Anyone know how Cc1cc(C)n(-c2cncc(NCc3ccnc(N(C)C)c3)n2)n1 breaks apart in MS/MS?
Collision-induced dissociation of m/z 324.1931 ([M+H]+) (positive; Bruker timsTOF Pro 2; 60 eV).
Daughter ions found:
dominant (30-100%): 80.0496 [C5H6N+] 93.0578 [C6H7N+] 94.0655 [C6H8N+] 106.0656 [C7H8N+] 107.0734 120.0688 [C7H8N2+] 121.0764 [C7H9N2+] 136.1001 [C8H12N2+]
